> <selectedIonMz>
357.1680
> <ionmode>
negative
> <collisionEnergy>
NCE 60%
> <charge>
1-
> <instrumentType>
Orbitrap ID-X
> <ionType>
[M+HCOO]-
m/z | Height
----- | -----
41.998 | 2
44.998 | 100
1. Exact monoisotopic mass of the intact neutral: 312.1699
2. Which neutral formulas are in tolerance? C16H20N6O (-0.2 ppm), C13H29FN2OS2 (-2.4 ppm), C15H30ClFOS (+2.6 ppm), C15H24N2O5 (+4.1 ppm), C15H24F4O2 (-4.6 ppm); 16 CHNOPSFCl formulas within 5 ppm
3. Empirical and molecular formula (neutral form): C16H20N6O
4. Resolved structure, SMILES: n1nc(C2CCN(c3ccncc3C(N)=O)CC2)n2c1CCC2
